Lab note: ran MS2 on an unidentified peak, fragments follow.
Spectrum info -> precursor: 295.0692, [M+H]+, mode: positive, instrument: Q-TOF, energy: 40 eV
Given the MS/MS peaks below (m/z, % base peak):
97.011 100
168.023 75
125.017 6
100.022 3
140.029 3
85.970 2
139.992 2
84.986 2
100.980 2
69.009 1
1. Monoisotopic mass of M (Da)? 294.0609
2. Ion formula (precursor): C12H15N4OS2+
3. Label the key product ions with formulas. 168.023 C6H6N3OS+, 125.017 C5H5N2S+, 97.011 C5H5S+
4. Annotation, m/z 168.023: C6H6N3OS+
5. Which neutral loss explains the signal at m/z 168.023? C6H9NS
6. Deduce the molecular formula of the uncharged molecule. C12H14N4OS2
7. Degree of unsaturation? 8
8. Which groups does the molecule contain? urea, thiophene
9. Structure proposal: CN(Cc1cccs1)C(=O)Nc1nnc(C2CC2)s1
